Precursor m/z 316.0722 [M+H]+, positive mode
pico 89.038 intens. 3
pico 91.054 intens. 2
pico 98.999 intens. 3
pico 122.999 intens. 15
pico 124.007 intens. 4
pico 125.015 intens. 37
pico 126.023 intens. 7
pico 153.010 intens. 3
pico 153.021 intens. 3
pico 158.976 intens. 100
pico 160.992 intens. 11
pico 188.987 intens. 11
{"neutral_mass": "315.0654", "formula": "C12H15Cl2N5O", "fragments": "188.987 C8H7Cl2O+; 160.992 C7H7Cl2+; 158.976 C7H5Cl2+; 125.015 C7H6Cl+; 122.999 C7H4Cl+", "diagnostic_ions": "125.015 = chlorobenzyl, 91.054 = benzyl/tropylium", "smiles": "CCCn1nnc(NCc2cc(Cl)cc(Cl)c2OC)n1", "instrument": "Orbitrap ID-X", "collision_energy": "NCE 60"}
